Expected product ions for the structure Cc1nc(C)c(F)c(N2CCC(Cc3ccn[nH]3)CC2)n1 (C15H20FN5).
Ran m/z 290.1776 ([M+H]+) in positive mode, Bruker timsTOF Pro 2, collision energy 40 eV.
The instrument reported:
dominant (>30%): m/z 81.0449 [C4H5N2+] 142.0779 [C6H9FN3+] 149.1079 [C9H13N2+] 154.0783 [C7H9FN3+] 155.0857 290.1786 [C15H21FN5+]
intermediate (5-30%): m/z 84.0811 [C5H10N+] 95.0608 [C5H7N2+] 107.0602 [C6H7N2+] 121.0759 [C7H9N2+] 125.0508 [C6H6FN2+] 126.0593 [C6H7FN2+] 167.0856 194.1088 [C10H13FN3+] 208.1249 [C11H15FN3+] 262.1715
Collision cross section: 170.4
